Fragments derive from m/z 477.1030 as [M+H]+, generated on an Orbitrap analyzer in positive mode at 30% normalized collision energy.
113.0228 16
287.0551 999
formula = C22H20O12
np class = Shikimates and Phenylpropanoids; Flavonoids
smiles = COC(=O)C1OC(Oc2cc3oc(-c4ccc(O)cc4)cc(=O)c3c(O)c2O)C(O)C(O)C1O
name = Scutellarin methylester
